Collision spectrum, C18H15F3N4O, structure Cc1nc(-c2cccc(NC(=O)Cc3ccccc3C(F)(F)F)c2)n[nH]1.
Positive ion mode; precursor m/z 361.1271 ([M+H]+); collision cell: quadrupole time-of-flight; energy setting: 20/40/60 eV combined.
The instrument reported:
109.0453/9 [C7H6F+]  137.0404/8  139.0360/6  158.0720/9  159.0422/11 [C8H6F3+]  175.0986/4  218.0951/4  232.0823/8  238.1035/6  246.0967/6  273.1132/9 [C17H13N4+]  293.1205/22  301.1094/24 [C18H13N4O+]  321.1158/32 [C18H14FN4O+]  341.1221/16 [C18H15F2N4O+]  361.1278/100 [C18H16F3N4O+]
